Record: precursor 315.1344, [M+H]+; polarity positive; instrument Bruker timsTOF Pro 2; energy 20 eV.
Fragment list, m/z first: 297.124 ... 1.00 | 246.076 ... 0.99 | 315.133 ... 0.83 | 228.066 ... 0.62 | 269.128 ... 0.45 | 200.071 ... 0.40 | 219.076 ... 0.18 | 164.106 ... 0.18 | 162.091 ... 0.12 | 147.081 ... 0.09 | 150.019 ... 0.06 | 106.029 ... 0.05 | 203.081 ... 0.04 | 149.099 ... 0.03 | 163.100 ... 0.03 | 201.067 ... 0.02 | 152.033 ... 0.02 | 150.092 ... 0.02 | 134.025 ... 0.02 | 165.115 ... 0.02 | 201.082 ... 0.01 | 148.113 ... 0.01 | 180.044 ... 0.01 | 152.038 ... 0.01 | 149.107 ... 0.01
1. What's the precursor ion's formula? C17H19N2O4+
2. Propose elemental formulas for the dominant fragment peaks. 297.124 C17H17N2O3+, 269.128 C16H17N2O2+, 219.076 C11H11N2O3+
3. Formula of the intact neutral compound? C17H18N2O4
4. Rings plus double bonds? 10
5. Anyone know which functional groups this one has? carboxylic acid, amide, pyridine, pyrrolidine, furan
6. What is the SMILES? CCc1ccc(C2CCCN2C(=O)c2ccc(C(=O)O)nc2)o1
7. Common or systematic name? 5-[2-(5-ethylfuran-2-yl)pyrrolidine-1-carbonyl]pyridine-2-carboxylic acid
